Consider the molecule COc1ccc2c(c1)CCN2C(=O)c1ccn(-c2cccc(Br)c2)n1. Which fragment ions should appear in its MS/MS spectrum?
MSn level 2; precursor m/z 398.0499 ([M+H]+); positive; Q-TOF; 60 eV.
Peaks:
- LARGE: 115.0424 [C8H5N+]	142.0536 [C9H6N2+]	248.9666 [C10H6BrN2O+]
- MEDIUM: 114.0345 [C8H4N+]	134.0610 [C8H8NO+]	141.0455 [C9H5N2+]	143.0377 [C9H5NO+]	170.0484 [C10H6N2O+]
- SMALL: 133.0530 [C8H7NO+]	154.9498 [C6H4Br+]	193.9610
Collision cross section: 188.5
